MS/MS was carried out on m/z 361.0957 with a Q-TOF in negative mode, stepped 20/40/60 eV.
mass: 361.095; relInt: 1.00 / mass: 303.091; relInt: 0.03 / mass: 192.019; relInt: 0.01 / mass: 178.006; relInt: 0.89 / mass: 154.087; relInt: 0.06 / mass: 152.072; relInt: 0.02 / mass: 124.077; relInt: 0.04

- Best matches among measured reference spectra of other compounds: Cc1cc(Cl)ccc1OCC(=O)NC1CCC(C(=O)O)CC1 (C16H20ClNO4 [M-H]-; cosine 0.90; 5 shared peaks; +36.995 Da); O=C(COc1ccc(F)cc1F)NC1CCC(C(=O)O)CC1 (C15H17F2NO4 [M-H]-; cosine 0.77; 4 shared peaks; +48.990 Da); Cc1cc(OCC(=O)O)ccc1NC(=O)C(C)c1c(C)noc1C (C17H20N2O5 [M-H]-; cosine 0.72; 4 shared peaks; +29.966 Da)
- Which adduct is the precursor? [M-H]-
- Anyone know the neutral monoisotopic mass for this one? 362.1033
- Predicted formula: C18H19ClN2O4
- Write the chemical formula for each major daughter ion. 178.006 C9H5ClNO-; 154.087 C8H12NO2-; 124.077 C7H10NO-
- What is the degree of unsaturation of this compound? 10
- Output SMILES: c12cccnc1c(OCC(=O)NC1CCC(C(=O)O)CC1)ccc2Cl
- What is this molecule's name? 4-{2-[(5-chloroquinolin-8-yl)oxy]acetamido}cyclohexane-1-carboxylic acid
